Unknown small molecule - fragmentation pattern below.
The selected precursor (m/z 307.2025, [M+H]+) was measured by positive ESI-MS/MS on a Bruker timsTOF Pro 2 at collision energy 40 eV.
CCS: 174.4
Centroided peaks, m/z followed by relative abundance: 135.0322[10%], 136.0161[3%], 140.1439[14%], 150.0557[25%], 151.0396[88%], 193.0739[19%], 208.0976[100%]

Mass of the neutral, [M+H]+ basis: 307.2025 - 1.0073 = 306.1952 Da
10 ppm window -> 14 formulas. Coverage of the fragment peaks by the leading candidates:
C10H26N8OS +0.6 ppm, 96%
C17H26N2O3 +2.9 ppm, 100%
C15H28F2N2S +3.6 ppm, 87%
C12H27ClN6O +5.7 ppm, 100%
C11H27N6O2P +6.2 ppm, 82%
Equal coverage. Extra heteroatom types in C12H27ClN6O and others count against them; C17H26N2O3 stands (+2.9 ppm, RDBE 6).
MS2 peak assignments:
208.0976 C11H14NO3+, loss of C6H13N
151.0396 C8H7O3+, loss of C9H20N2
150.0557 C8H8NO2+, loss of C9H19NO
140.1439 C9H18N+, loss of C8H9NO3
135.0322 C7H5NO2+, loss of C10H22NO
Possible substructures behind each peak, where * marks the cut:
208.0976 *CC(C)NC(=O)c1cccc(OC)c1O
151.0396 *C(=O)c1cccc(OC)c1O
150.0557 *NC(=O)c1cccc(OC)c1*
140.1439 *C(C)CN1CCCC(C)C1
Solution: 2-hydroxy-3-methoxy-N-[1-(3-methylpiperidin-1-yl)propan-2-yl]benzamide (C17H26N2O3), SMILES COc1cccc(C(=O)NC(C)CN2CCCC(C)C2)c1O.
